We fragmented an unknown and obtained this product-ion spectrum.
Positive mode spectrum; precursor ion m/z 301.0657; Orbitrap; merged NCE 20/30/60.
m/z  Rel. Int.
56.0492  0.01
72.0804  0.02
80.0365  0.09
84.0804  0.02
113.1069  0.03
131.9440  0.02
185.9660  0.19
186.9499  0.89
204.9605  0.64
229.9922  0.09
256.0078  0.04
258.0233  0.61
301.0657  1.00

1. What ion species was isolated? [M+H]+
2. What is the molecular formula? C11H17BrN4O
3. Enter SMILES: CCN1CCN(C(=O)c2nn(C)cc2Br)CC1
